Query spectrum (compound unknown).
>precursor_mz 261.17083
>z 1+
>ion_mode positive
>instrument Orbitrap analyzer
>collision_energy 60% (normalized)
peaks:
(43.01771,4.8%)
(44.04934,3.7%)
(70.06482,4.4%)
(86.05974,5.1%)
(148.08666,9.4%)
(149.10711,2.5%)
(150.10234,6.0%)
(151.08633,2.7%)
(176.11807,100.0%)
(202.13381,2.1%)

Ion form [M+H]+; neutral M computed as 261.17083 - 1.0073 = 260.1636.
5 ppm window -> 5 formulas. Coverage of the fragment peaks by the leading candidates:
C14H20N4O -0.6 ppm, 100%
C13H24O5 +4.5 ppm, 3%
C11H21FN4O2 -5.0 ppm, 13%
Highest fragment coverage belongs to C14H20N4O, which deviates by -0.6 ppm and has RDBE 7.
Major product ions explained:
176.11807 C10H14N3+, loss of C4H7NO
150.10234 C8H12N3+, loss of C6H9NO
148.08666 C8H10N3+, loss of C6H11NO
86.05974 C4H8NO+, loss of C10H13N3
43.01771 C2H3O+, loss of C12H18N4
Assign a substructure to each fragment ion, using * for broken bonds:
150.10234 *N(*)c1ncc2c(n1)CCCC2
148.08666 *N(*)c1ncc2c(n1)CCCC2
The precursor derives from 1-[4-(5,6,7,8-tetrahydroquinazolin-2-yl)piperazin-1-yl]ethan-1-one (C14H20N4O), SMILES CC(=O)N1CCN(c2ncc3c(n2)CCCC3)CC1.
